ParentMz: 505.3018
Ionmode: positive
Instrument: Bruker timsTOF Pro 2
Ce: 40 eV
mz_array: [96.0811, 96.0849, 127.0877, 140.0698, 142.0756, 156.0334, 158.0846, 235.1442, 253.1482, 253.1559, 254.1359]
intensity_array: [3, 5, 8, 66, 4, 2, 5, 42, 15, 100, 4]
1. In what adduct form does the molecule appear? [2M+H]+
2. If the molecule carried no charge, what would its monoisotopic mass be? 252.1474
3. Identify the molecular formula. C13H20N2O3
4. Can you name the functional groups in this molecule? amide, lactam, alcohol
5. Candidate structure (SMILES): CN1CCC(C(=O)N2CC(O)(C3CC3)C2)CC1=O
